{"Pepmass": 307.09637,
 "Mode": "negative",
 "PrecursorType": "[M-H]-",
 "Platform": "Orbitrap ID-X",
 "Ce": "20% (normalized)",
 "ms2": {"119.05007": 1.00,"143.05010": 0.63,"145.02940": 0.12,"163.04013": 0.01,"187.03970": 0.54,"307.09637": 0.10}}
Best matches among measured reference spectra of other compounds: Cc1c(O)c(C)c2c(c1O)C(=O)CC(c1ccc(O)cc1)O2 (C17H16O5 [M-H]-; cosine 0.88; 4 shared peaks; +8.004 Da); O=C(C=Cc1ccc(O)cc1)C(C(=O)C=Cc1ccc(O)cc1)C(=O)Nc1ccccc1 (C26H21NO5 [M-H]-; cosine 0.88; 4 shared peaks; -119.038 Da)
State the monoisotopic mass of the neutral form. 308.1049
What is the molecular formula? C19H16O4
Structure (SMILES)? C(=Cc1ccc(O)cc1)C(=O)CC(=O)C=Cc1ccc(O)cc1
Known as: Bisdemethoxycurcumin
What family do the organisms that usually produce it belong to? Zingiberaceae
